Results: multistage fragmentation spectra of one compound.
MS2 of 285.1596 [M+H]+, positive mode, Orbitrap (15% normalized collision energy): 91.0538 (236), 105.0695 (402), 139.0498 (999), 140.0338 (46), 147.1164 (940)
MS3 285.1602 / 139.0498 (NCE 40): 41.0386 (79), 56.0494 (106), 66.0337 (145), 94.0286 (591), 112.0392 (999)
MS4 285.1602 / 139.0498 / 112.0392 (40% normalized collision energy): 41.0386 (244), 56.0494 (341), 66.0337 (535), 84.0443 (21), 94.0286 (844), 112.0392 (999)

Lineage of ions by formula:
C17H21N2O2+, minus C11H14 gives C6H7N2O2+, minus CHN gives C5H6NO2+
{"formula": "C17H20N2O2", "name": "N-(2,2-dimethyl-1-phenylpropyl)-6-oxo-1,6-dihydropyridine-2-carboxamide", "smiles": "c1cccc(C(NC(=O)c2cccc(=O)[nH]2)C(C)(C)C)c1"}
